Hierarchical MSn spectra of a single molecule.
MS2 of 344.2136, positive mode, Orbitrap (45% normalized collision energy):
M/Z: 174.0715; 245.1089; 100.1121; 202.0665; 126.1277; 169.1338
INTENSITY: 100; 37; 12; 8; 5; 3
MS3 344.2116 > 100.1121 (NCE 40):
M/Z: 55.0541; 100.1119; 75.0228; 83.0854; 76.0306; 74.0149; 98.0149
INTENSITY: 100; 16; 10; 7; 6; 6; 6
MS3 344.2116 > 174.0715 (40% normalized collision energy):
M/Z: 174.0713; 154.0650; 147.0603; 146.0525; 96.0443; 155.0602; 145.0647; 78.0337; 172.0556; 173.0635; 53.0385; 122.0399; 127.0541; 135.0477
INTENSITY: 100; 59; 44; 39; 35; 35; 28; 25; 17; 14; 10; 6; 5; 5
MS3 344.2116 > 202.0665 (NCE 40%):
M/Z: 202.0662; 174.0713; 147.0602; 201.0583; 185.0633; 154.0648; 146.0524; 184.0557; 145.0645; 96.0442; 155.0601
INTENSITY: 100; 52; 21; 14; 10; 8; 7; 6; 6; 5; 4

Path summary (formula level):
C20H27FN3O+ -(C14H13FN2O)-> C6H14N+
C20H27FN3O+ -(C9H18N2O)-> C11H9FN+
C20H27FN3O+ -(C8H18N2)-> C12H9FNO+
Which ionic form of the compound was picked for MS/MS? [M+H]+
Which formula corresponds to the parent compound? C20H26FN3O
Give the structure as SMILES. CC1CCCCN1CCNC(=O)Cc1cccn1-c1ccc(F)cc1
Any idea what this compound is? 2-[1-(4-FLUOROPHENYL)-1H-PYRROL-2-YL]-N-[2-(2-METHYLPIPERIDIN-1-YL)ETHYL]ACETAMIDE
